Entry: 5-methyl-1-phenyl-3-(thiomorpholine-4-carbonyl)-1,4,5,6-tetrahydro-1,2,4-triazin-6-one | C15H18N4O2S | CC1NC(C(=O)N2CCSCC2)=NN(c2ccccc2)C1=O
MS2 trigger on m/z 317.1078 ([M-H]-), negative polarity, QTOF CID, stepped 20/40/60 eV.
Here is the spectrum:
++ (5 to 30%): 188.0809
+++ (over 30%): 92.0505 [C6H6N-] / 257.1045 [C13H13N4O2-]
CCS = 176.0
